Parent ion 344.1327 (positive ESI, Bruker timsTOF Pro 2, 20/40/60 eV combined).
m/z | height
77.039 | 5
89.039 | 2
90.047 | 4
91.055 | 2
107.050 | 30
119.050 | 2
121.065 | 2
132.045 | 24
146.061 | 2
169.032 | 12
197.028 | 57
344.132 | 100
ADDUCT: [M+H]+
FORMULA: C19H21NO3S
SMILES: Cc1ccc(S(C)(=O)=O)cc1C(=O)N1CCCCc2ccccc21
NAME: 1-(5-methanesulfonyl-2-methylbenzoyl)-2,3,4,5-tetrahydro-1H-1-benzazepine
